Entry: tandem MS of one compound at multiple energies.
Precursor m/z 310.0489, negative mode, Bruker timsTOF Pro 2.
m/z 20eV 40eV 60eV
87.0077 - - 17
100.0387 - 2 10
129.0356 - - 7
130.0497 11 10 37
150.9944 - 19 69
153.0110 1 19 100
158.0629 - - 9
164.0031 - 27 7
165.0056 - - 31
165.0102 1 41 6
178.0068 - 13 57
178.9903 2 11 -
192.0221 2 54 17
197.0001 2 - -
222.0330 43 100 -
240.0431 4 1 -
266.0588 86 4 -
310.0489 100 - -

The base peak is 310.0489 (C14H13ClNO5-) when the collision energy is low and 153.0110 (C8H6ClO-) when it is high.
ADDUCT: [M-H]-
FORMULA: C14H14ClNO5
SMILES: O=C(O)C1CN(C(=O)C2Cc3cc(Cl)ccc3O2)CCO1
